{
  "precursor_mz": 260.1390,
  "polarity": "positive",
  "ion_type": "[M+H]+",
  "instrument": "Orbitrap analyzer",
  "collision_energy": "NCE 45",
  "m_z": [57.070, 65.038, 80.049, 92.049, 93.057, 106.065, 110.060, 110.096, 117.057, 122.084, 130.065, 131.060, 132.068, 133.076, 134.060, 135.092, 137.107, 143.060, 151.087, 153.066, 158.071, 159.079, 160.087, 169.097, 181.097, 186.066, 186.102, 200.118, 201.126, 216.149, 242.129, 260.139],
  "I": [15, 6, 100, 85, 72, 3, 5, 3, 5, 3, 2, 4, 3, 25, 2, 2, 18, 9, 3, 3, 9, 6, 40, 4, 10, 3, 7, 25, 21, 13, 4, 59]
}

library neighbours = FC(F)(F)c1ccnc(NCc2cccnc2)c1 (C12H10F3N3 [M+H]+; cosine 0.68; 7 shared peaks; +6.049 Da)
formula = C14H17N3O2
fragments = 93.057 C6H7N+; 92.049 C6H6N+; 80.049 C5H6N+
smiles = CC(C)(C)c1cc(C(=O)O)nn1Cc1cccnc1
